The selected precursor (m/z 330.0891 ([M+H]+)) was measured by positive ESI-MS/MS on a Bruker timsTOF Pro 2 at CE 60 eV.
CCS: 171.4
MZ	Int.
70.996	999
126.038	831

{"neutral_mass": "329.0810", "candidate_formulas": "C13H17Cl2N5O (+2.5 ppm), C14H14F3N3OS (+2.6 ppm), C11H21ClNO6P (+7.1 ppm), C13H13F6NO2 (-9.8 ppm); 73 CHNOPSFCl formulas within 10 ppm", "formula": "C14H14F3N3OS", "smiles": "CCc1nc(Cn2nc(C3CC3)cc(C(F)(F)F)c2=O)cs1"}
